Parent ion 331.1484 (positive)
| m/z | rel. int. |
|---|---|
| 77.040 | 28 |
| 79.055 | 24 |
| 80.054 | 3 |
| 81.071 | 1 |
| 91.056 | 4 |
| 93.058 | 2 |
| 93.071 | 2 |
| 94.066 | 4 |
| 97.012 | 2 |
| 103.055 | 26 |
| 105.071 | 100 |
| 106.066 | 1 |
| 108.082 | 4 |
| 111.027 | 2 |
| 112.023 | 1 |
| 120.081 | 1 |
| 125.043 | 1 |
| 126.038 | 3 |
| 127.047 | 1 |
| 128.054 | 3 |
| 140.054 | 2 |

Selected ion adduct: [M+H]+. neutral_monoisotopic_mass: 330.1402. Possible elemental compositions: C10H24ClFN6OS (+1.9 ppm), C16H27O3PS (-2.2 ppm), C18H22N2O2S (+2.8 ppm), C12H24F2N2O4S (-4.1 ppm), C23H22S (-9.4 ppm); 59 CHNOPSFCl formulas within 10 ppm. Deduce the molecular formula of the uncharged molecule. C18H22N2O2S. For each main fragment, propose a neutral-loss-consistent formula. 105.071 C8H9+; 103.055 C8H7+; 77.040 C6H5+. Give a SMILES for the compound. CC(NC(=O)CSCc1noc2c1CCCC2)c1ccccc1. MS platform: Bruker timsTOF Pro 2. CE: 60 eV. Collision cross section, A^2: 184.1.
